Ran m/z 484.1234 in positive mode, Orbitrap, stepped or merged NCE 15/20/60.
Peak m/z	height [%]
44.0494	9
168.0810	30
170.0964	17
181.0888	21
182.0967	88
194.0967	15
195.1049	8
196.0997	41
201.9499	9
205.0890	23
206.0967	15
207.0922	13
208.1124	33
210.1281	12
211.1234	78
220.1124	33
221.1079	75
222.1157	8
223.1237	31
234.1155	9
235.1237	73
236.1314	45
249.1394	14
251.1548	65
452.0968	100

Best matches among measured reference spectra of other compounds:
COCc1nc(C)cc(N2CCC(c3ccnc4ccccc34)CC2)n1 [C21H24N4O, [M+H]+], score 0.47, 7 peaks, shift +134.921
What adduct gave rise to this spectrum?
[M+H]+
Monoisotopic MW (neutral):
483.1158
So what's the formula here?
C24H26BrN3O3
Write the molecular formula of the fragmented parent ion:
C24H27BrN3O3+
Q: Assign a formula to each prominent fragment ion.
452.0968 C23H23BrN3O2+, 211.1234 C14H15N2+, 182.0967 C13H12N+
Classification:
Organoheterocyclic compounds > Quinolines and derivatives > Indoloquinolines
Identify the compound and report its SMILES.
COC12CC(COC(=O)c3cncc(Br)c3)CN(C)C1Cc1cn(C)c3cccc2c13
What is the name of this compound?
nicergoline
